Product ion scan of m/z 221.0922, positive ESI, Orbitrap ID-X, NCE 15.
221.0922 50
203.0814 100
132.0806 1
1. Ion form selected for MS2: [M+H]+
2. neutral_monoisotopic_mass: 220.0848
3. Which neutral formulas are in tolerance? C11H12N2O3 (+0.6 ppm), C9H14F2N2S (+1.6 ppm), C8H13FN2O4 (-4.6 ppm); 4 CHNOPSFCl formulas within 5 ppm
4. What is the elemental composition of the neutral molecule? C11H12N2O3
5. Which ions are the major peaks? 203.0814 C11H11N2O2+
6. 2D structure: Cc1c(C(=O)O)cccc1N1CCNC1=O
7. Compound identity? 2-methyl-3-(2-oxoimidazolidin-1-yl)benzoic acid
